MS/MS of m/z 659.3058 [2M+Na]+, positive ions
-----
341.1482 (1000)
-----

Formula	C17H22N2O4
Instrument	Bruker timsTOF Pro 2
Collision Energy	20/40/60 eV combined
Ccs	242.9
